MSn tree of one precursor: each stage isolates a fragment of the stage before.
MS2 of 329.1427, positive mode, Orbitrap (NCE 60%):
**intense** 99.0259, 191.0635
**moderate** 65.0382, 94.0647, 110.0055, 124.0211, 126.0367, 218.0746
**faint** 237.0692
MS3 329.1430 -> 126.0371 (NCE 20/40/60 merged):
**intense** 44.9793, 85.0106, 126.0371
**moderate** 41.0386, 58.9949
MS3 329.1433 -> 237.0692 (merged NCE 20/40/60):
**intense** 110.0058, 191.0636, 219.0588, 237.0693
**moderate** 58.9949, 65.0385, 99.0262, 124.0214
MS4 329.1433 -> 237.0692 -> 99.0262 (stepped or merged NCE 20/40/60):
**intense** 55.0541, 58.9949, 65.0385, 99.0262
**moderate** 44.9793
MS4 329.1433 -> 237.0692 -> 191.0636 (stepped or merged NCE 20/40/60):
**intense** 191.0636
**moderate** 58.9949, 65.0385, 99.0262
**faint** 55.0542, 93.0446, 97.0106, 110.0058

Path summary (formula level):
C17H21N4OS+ -(C11H13N3O)-> C6H8NS+
1. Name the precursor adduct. [M+H]+
2. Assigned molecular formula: C17H20N4OS
3. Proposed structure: CC(C)c1sc(-n2cccc2)nc1C(=O)NCCn1cccc1
